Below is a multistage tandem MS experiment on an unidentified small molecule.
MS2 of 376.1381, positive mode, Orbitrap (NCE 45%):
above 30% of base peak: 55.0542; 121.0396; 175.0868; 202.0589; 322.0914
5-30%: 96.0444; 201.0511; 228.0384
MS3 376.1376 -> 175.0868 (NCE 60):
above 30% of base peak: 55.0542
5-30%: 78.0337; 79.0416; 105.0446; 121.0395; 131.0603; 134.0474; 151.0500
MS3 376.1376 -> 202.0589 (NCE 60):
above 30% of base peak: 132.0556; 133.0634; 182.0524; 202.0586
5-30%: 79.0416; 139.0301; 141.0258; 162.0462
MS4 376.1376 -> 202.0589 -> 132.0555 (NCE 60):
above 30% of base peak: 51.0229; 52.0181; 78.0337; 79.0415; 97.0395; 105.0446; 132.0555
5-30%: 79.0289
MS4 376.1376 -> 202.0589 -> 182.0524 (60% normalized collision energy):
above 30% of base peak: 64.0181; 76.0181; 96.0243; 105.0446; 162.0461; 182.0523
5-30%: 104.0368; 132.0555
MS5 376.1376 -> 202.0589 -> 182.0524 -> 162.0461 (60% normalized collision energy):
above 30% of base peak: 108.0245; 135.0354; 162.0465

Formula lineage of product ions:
C18H17F3N5O+ -(C8H6F3N3)-> C10H11N2O+
C18H17F3N5O+ -(C10H10N2O)-> C8H7F3N3+ -(CHF3)-> C7H6N3+
C18H17F3N5O+ -(C10H10N2O)-> C8H7F3N3+ -(FH)-> C8H6F2N3+ -(FH)-> C8H5FN3+
ADDUCT: [M+H]+
FORMULA: C18H16F3N5O
SMILES: Cn1c(C(F)(F)F)nc2cncc(C(=O)N(CC3CC3)c3cccnc3)c21
NAME: N-(cyclopropylmethyl)-1-methyl-N-(pyridin-3-yl)-2-(trifluoromethyl)-1H-imidazo[4,5-c]pyridine-7-carboxamide
